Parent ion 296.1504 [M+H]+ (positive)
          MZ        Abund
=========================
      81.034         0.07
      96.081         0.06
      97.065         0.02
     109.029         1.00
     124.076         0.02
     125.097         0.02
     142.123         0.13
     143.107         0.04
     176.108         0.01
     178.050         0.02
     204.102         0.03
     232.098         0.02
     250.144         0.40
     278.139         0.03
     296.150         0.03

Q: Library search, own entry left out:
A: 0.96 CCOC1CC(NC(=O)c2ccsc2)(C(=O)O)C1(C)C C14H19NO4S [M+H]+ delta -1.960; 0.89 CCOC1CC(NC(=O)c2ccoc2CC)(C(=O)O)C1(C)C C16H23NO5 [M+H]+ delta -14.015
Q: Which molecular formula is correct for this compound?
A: C15H21NO5
Q: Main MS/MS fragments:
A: 250.144 C14H20NO3+, 142.123 C8H16NO+, 109.029 C6H5O2+
Q: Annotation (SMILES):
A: CCOC1CC(NC(=O)c2coc(C)c2)(C(=O)O)C1(C)C
Q: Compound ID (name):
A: 3-ethoxy-2,2-dimethyl-1-(5-methylfuran-3-amido)cyclobutane-1-carboxylic acid
Q: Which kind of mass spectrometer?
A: Bruker timsTOF Pro 2
Q: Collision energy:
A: 20/40/60 eV combined
Q: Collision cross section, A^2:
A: 167.1
